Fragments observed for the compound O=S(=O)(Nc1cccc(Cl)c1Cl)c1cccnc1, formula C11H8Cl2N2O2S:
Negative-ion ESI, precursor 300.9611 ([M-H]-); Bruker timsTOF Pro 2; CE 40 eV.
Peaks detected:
x=94.029 y=10
x=141.997 y=5
x=158.965 y=26
x=159.973 y=100
x=165.046 y=14
x=201.022 y=6
x=236.999 y=7
x=264.985 y=3
x=300.961 y=27
Ion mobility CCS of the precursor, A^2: 157.9
